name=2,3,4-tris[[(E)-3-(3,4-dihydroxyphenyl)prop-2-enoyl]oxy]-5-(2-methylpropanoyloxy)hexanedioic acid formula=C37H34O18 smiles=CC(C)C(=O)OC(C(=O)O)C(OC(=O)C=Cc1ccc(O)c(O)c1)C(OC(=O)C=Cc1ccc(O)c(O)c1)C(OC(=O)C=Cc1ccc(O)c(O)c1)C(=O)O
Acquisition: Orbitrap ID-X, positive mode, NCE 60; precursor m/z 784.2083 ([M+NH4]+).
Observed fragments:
strong (>30%): 89.038 117.033 135.044 145.028 163.039
medium (5-30%): 107.049
weak (<5%): 63.023 79.054
